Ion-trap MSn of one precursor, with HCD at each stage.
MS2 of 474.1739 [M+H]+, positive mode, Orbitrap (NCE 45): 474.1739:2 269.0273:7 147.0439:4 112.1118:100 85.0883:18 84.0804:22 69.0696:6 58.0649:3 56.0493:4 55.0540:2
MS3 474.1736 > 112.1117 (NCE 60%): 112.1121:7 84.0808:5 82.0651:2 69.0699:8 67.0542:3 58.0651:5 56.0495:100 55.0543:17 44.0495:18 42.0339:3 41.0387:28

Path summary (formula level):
C28H28NO4S+ -(C21H14O4S)-> C7H14N+
Elemental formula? C28H27NO4S
What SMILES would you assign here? O=C(c1ccc(OCCN2CCCCC2)cc1)c1c(-c2ccc(O)cc2)sc2cc(O)ccc12
Name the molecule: raloxifene
